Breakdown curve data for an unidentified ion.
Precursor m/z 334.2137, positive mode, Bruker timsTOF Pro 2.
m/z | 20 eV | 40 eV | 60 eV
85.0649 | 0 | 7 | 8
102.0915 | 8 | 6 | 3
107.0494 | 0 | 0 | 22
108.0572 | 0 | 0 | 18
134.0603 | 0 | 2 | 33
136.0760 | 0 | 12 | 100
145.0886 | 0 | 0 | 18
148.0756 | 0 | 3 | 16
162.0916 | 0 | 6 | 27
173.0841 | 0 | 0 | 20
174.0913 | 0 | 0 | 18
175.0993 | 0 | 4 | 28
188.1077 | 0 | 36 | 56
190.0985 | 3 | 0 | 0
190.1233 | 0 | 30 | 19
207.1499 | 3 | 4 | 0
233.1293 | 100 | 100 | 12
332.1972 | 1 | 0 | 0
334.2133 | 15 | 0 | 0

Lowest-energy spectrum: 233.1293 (C13H17N2O2+) on top. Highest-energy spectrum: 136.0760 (C8H10NO+) on top.
- Which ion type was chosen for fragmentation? [M+H]+
- What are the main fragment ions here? 233.1293 C13H17N2O2+, 190.1233 C12H16NO+, 188.1077 C12H14NO+, 175.0993 C11H13NO+, 174.0913 C11H12NO+, 173.0841 C11H11NO+, 162.0916 C10H12NO+, 148.0756 C9H10NO+
- what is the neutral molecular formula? C18H27N3O3
- Candidate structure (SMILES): COc1cccc(N2CCC(CNC(=O)NCC3CCCO3)C2)c1
- Give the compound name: 3-{[1-(3-methoxyphenyl)pyrrolidin-3-yl]methyl}-1-[(oxolan-2-yl)methyl]urea
